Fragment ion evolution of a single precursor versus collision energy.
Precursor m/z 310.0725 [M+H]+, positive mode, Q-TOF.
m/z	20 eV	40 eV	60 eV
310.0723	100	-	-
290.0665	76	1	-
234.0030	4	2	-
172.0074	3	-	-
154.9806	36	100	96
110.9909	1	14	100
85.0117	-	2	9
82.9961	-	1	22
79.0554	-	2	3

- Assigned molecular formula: C12H14F3NO3S
- Propose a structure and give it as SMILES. CCC(C)C(NC(=O)c1ccc(C(=O)O)s1)C(F)(F)F
